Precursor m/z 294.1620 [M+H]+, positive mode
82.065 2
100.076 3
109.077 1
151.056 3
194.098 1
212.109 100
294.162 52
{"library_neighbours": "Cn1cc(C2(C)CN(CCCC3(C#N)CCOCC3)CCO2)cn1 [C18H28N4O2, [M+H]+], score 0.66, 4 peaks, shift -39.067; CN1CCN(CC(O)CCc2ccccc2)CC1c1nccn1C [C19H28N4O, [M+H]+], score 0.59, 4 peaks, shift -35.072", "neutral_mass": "293.1540", "formula": "C15H20FN3O2", "precursor_ion": "C15H21FN3O2+", "fragments": "212.109 C11H15FNO2+, 151.056 C9H8FO+", "rdbe": "7", "smiles": "Cc1cnn(CCNCC(O)COc2ccc(F)cc2)c1", "instrument": "Bruker timsTOF Pro 2", "collision_energy": "20 eV", "ccs": "171.7"}
